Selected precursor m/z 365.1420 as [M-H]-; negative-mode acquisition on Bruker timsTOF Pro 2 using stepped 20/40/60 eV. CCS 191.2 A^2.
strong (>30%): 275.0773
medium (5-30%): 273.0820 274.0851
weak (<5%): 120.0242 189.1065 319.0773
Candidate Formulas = C20H19FN4O2 (+0.2 ppm), C23H18N4O (+3.3 ppm), C23H26S2 (+4.6 ppm), C21H28Cl2O (-6.7 ppm), C11H22F4N4O5 (-9.2 ppm); 85 CHNOPSFCl formulas within 10 ppm
Formula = C20H19FN4O2
Fragments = 319.0773 C18H10FN3O2-, 120.0242 C7H3FN-
Groups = nitrile, urea, benzene ring, pyridine, piperidine, aryl fluoride
Smiles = N#Cc1ccc(CNC(=O)N2CC3CC(C2)c2cccc(=O)n2C3)cc1F
